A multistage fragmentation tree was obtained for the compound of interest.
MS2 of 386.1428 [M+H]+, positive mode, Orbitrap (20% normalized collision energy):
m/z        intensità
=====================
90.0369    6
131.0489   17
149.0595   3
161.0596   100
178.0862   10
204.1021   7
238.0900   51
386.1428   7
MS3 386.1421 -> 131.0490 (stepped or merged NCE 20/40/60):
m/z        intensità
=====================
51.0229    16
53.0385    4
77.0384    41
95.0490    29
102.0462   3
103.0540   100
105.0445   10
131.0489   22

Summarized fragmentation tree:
C21H24NO4S+ -(C12H17NO3S)-> C9H7O+
What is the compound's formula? C21H23NO4S
Proposed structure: COc1ccccc1CC(=O)N1CCSC(c2ccc3c(c2)OCO3)CC1
